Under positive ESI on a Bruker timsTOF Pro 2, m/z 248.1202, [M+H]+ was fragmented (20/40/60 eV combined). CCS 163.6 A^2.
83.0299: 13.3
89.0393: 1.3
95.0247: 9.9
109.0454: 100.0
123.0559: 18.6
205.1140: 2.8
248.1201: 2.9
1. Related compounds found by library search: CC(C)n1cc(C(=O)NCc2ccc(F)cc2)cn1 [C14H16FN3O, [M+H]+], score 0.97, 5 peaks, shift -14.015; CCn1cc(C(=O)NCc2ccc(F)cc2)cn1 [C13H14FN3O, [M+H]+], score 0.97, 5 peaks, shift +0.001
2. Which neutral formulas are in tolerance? C13H14FN3O (+3.4 ppm), C12H19ClFNO (-4.0 ppm), C8H14F5N3 (+8.6 ppm); 11 CHNOPSFCl formulas within 10 ppm
3. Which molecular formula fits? C13H14FN3O
4. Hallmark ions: 109.0454 = fluorobenzyl
5. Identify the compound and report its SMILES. CCn1cnc(C(=O)NCc2ccc(F)cc2)c1
